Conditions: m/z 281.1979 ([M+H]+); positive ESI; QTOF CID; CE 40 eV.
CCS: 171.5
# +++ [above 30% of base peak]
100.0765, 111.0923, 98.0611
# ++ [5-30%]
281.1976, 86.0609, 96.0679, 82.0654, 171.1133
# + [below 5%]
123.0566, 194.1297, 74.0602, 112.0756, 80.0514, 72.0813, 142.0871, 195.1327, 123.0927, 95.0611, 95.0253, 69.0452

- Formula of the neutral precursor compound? C14H24N4O2
- Interpreted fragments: 111.0923 C6H11N2+, 100.0765 C5H10NO+, 98.0611 C5H8NO+
- Resolved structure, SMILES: CC(C)c1nccn1CCC(=O)NCC1CNCCO1
